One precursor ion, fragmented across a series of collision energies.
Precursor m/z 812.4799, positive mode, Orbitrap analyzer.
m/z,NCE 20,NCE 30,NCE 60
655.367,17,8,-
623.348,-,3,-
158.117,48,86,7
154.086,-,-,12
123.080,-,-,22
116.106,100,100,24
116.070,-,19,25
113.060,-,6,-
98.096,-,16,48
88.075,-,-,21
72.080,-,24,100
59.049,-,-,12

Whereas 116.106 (C6H14NO+) is the most intense fragment under gentle conditions, 72.080 (C4H10N+) prevails under harsh ones.
Question: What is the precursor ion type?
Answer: [M+H]+
Question: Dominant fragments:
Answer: 158.117 C8H16NO2+; 154.086 C8H12NO2+; 123.080 C8H11O+; 116.106 C6H14NO+; 116.070 C5H10NO2+; 98.096 C6H12N+; 88.075 C4H10NO+; 72.080 C4H10N+
Question: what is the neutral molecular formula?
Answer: C43H65N5O10
Question: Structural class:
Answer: Organic oxygen compounds > Organooxygen compounds > Carbohydrates and carbohydrate conjugates
Question: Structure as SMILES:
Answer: CCC1OC(=O)C(C)C(=O)C(C)C(OC2OC(C)CC(N(C)C)C2O)C(C)(OC)CC(C)C(=O)C(C)C2N(CCCCn3cnc(-c4cccnc4)c3)C(=O)OC12C
Question: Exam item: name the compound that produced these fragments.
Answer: Telithromycin
